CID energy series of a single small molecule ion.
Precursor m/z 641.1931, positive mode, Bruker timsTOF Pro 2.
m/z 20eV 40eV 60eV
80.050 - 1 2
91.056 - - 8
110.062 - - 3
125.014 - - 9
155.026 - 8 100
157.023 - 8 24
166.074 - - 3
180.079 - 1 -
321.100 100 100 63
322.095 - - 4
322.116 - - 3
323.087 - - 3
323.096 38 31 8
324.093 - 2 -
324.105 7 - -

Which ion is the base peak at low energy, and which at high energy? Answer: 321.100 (C16H18ClN2O3+) and 155.026 (C8H8ClO+), respectively.
Adduct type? [2M+H]+. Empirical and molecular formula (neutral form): C16H17ClN2O3. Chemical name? N-[(5-chloro-2-methoxyphenyl)methyl]-N,1-dimethyl-2-oxo-1,2-dihydropyridine-4-carboxamide. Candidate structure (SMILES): COc1ccc(Cl)cc1CN(C)C(=O)c1ccn(C)c(=O)c1.
